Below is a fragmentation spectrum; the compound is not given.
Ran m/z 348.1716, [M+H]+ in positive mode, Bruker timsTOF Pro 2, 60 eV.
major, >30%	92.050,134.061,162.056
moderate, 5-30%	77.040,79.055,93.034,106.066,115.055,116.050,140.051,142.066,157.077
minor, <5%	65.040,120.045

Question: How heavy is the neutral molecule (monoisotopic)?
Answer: 347.1634
Question: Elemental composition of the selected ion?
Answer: C21H22N3O2+
Question: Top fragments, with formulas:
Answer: 162.056 C9H8NO2+, 134.061 C8H8NO+, 106.066 C7H8N+, 92.050 C6H6N+, 79.055 C6H7+
Question: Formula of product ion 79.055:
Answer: C6H7+
Question: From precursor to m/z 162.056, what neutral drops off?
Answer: C12H14N2
Question: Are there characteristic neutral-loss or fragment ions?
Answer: 77.040 = phenyl
Question: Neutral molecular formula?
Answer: C21H21N3O2
Question: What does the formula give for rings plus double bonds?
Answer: 13
Question: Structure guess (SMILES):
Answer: O=C(c1cccc(NC(C)=O)c1)N(CC)Cc1ccc2ccccc2n1
